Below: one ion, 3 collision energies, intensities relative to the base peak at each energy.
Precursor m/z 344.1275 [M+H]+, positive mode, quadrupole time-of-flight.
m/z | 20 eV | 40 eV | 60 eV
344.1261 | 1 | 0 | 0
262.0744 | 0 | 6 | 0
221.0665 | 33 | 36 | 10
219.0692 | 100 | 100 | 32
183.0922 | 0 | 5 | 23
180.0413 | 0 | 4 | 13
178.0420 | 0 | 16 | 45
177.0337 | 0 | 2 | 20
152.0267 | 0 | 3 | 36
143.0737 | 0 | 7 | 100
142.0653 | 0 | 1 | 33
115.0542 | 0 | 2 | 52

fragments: 219.0692 C12H12ClN2+; 183.0922 C12H11N2+
formula: C17H18ClN5O
smiles: Cc1nn(-c2ccc(Cl)cc2)c(C)c1CNc1nnc(C2CC2)o1
